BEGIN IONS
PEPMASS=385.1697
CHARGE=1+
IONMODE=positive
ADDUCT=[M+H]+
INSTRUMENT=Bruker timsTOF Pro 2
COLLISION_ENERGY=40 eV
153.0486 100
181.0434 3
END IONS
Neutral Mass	384.1620
Candidate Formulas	C20H24N4O2S (+1.1 ppm), C12H20F4N8O2 (-5.5 ppm), C23H26FO2P (-7.9 ppm), C17H34ClO3PS (-8.0 ppm); 98 CHNOPSFCl formulas within 10 ppm
Formula	C20H24N4O2S
Precursor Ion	C20H25N4O2S+
Smiles	O=C(Cc1ccccc1)N1CCN(C(=O)C2CCCN2c2nccs2)CC1
